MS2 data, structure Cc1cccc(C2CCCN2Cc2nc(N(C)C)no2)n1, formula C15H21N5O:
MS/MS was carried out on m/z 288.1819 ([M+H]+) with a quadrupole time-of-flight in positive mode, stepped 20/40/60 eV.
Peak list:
abundant [30-100%] at m/z 175.124.
less abundant [5-30%] at m/z 146.097; 288.183; 147.093; 131.074; 94.066; 144.082; 134.097; 130.066.
low abundance [0-5%] at m/z 120.082; 243.125; 82.066.
